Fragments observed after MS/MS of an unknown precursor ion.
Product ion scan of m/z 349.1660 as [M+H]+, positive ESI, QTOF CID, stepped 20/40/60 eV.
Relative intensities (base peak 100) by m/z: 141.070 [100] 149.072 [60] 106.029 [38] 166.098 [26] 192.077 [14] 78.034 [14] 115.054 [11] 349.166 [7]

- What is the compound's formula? C20H20N4O2
- functional_groups: amide; urea; benzene ring; pyridine
- Enter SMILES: O=C(NCCNC(=O)c1cccnc1)NCc1ccc2ccccc2c1
